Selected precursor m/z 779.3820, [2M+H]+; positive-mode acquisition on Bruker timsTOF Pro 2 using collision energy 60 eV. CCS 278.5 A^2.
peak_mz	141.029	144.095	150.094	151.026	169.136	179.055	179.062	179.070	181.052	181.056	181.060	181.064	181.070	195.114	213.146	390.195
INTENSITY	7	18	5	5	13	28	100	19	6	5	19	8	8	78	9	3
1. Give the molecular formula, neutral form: C21H28ClN3O2
2. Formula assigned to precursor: C42H57Cl2N6O4+
3. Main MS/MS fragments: 179.062 C11H12Cl+; 144.095 C11H12+
4. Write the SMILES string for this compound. CC1CC1C(NC(=O)N1CCCCC1C1CNC(=O)C1)c1ccc(Cl)cc1
